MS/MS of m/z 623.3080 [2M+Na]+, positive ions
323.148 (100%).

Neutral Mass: 300.1586
Formula: C16H20N4O2
Precursor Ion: C32H40N8NaO4+
Fragments: 323.148 C16H20N4NaO2+
Rdbe: 9
Instrument: Bruker timsTOF Pro 2
Collision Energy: stepped 20/40/60 eV
Ccs: 247.1
